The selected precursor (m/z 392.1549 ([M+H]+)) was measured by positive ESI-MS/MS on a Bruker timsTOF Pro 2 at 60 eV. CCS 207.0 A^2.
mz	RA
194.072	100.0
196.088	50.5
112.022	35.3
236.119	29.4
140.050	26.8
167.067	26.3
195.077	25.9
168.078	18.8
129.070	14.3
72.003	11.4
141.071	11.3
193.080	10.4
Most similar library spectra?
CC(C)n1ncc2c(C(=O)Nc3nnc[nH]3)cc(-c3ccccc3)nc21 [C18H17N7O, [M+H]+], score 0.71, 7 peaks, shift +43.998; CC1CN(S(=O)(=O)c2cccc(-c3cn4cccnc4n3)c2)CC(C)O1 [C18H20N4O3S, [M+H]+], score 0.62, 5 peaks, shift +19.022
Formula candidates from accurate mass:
C16H24F2N3O4P (+1.0 ppm), C21H21N5OS (+2.4 ppm), C13H26FNO11 (-3.5 ppm), C19H31Cl2NOS (-6.9 ppm), C16H32Cl2FNO2S (-9.9 ppm); 112 CHNOPSFCl formulas within 10 ppm
Elemental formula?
C21H21N5OS
Structural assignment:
Cc1csc(CNC(=O)c2cc(-c3ccccc3)nc3c2cnn3C(C)C)n1
Which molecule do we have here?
N-[(4-methyl-1,3-thiazol-2-yl)methyl]-6-phenyl-1-(propan-2-yl)-1H-pyrazolo[3,4-b]pyridine-4-carboxamide
